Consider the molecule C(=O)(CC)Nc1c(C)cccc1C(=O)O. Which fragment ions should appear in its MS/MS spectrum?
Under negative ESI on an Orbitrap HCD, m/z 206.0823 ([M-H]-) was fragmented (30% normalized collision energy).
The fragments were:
mass=106.066, height=100 = C7H8N- | mass=150.056, height=25 = C8H8NO2- | mass=162.092, height=18 = C10H12NO- | mass=144.082, height=10 = C10H10N- | mass=55.019, height=10 = C3H3O-
